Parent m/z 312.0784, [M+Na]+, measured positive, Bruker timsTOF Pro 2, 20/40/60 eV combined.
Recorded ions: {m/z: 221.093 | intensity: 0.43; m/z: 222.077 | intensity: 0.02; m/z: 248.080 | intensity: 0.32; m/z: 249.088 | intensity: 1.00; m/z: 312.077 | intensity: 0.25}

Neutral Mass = 289.0885
Formula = C14H15N3O2S
Rdbe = 9
Groups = amide; benzene ring
Smiles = Cc1cnc(C(=O)Nc2ccccc2CS(C)=O)cn1
Name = N-[2-(methanesulfinylmethyl)phenyl]-5-methylpyrazine-2-carboxamide
